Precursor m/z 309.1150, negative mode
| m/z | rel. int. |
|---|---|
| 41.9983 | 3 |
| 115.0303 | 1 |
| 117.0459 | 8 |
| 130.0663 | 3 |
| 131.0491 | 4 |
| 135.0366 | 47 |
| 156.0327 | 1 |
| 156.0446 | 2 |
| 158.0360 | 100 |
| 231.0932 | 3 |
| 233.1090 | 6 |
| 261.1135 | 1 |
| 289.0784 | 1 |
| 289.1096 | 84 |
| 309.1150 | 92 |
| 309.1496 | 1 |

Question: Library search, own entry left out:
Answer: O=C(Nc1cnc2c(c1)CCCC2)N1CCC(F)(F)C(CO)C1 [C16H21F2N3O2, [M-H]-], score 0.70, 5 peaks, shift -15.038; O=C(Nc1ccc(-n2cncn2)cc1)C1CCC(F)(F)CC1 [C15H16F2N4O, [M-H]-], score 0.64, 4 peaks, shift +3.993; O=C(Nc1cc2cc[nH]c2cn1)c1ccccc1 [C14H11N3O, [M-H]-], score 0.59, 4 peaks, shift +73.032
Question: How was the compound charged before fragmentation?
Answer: [M-H]-
Question: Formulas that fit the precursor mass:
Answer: C17H15FN4O (-2.3 ppm), C14H21F3O2S (+2.7 ppm), C19H19ClN2 (-4.5 ppm); 20 CHNOPSFCl formulas within 5 ppm
Question: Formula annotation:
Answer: C17H15FN4O
Question: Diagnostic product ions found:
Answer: 41.9983 = cyanate
Question: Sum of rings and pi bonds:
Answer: 12
Question: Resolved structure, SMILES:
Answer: Cc1ccc(Cc2n[nH]c(Nc3ccccc3F)nc2=O)cc1
Question: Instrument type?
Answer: Orbitrap ID-X
Question: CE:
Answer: merged NCE 20/30/60
